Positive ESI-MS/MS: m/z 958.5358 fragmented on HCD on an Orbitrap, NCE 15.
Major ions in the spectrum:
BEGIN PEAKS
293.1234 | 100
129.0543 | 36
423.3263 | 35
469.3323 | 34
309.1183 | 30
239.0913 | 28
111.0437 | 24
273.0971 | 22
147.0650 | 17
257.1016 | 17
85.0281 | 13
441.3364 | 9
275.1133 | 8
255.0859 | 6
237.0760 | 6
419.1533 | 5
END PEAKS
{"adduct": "[M+NH4]+", "neutral_mass": "940.5032", "precursor_ion": "C48H80NO18+", "fragments": "469.3323 C30H45O4+, 423.3263 C29H43O2+, 309.1183 C12H21O9+, 293.1234 C12H21O8+, 273.0971 C12H17O7+, 147.0650 C6H11O4+, 129.0543 C6H9O3+, 111.0437 C6H7O2+", "formula": "C48H76O18", "rdbe": "11", "class": "Lipids and lipid-like molecules > Prenol lipids > Terpene glycosides", "groups": "carboxylic acid, alcohol, glycoside", "smiles": "CC1CCC2(C(=O)O)CCC3(C(=O)O)C(=CCC4C5(C)CCC(OC6OC(CO)C(O)C(OC7OC(C)C(OC8OC(C)C(O)C(O)C8O)C(O)C7O)C6O)C(C)(C)C5CCC43C)C2C1C"}
